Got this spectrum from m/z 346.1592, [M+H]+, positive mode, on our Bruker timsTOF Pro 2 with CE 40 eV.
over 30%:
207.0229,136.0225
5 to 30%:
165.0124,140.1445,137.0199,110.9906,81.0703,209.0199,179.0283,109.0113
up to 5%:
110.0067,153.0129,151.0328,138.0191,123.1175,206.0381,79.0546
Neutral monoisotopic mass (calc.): 345.1511. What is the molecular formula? C18H23N3O2S. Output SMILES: O=C(CCc1nnc(-c2ccsc2)o1)N1CCCC2CCCCC21.
